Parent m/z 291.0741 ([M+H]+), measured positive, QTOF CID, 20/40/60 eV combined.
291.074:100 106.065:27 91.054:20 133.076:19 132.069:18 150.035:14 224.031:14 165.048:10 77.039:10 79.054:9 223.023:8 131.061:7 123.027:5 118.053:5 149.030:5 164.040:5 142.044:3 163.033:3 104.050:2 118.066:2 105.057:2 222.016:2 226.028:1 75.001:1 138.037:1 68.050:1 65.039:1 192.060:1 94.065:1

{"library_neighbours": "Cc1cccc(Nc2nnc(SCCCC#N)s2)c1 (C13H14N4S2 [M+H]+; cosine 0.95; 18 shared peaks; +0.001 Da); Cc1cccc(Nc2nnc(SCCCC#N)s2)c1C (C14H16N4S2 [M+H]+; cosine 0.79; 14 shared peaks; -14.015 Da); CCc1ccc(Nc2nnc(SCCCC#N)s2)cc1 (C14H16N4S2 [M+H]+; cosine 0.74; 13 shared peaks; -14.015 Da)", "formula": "C13H14N4S2", "fragments": "224.031 C9H10N3S2+, 223.023 C9H9N3S2+, 106.065 C7H8N+, 91.054 C7H7+, 79.054 C6H7+, 77.039 C6H5+", "smiles": "Cc1ccc(Nc2nnc(SCCCC#N)s2)cc1"}
